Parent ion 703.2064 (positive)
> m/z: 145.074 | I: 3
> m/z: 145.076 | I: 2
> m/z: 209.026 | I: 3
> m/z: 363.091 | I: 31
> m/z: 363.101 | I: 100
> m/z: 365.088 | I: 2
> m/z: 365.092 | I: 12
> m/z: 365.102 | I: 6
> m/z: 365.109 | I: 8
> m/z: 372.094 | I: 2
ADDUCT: [2M+Na]+
NEUTRAL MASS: 340.1091
FORMULA: C18H17ClN4O
SMILES: Cc1[nH]c(-c2cccc(Cl)c2)nc1C(=O)N(C)Cc1ccccn1
NAME: 2-(3-chlorophenyl)-N,5-dimethyl-N-[(pyridin-2-yl)methyl]-1H-imidazole-4-carboxamide
INSTRUMENT: Bruker timsTOF Pro 2
COLLISION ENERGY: stepped 20/40/60 eV
